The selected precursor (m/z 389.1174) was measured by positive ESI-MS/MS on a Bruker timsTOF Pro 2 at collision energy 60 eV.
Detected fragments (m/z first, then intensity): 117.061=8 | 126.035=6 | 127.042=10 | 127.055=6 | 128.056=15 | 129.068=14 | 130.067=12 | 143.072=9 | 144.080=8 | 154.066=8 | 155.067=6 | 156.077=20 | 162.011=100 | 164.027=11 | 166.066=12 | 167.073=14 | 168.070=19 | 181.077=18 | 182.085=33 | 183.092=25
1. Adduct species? [M+H]+
2. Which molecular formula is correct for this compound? C22H17ClN4O
3. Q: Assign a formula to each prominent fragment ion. 183.092 C12H11N2+; 182.085 C12H10N2+; 167.073 C12H9N+; 166.066 C12H8N+; 164.027 C9H7ClN+; 162.011 C9H5ClN+; 130.067 C9H8N+; 127.042 C9H5N+
4. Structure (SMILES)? O=C(c1nc2ccccc2cc1Cl)N1CCc2c(cnn2-c2ccccc2)C1
